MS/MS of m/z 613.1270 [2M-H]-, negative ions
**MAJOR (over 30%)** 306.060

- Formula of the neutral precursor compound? C15H14FNO3S
- Tentative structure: s1c(C(=O)N2CCCC(C(=O)O)C2)cc2cc(F)ccc12
- Instrument: Bruker timsTOF Pro 2
- Energy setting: 20 eV
- Collision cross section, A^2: 245.0
